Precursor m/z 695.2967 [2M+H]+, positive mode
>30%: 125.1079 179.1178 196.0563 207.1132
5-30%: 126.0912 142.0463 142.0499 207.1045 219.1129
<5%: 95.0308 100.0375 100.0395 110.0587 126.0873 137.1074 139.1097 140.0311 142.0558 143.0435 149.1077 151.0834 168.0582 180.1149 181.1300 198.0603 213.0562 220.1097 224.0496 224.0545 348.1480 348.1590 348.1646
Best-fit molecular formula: C18H19F2N3O2. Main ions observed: 207.1132 C11H15N2O2+, 179.1178 C10H15N2O+, 125.1079 C7H13N2+. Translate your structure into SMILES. O=C1CC(c2nc(CC3CCCC3)no2)CN1c1c(F)cccc1F. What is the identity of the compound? 4-[3-(cyclopentylmethyl)-1,2,4-oxadiazol-5-yl]-1-(2,6-difluorophenyl)pyrrolidin-2-one. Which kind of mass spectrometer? Bruker timsTOF Pro 2. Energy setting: 60 eV. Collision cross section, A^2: 260.2.
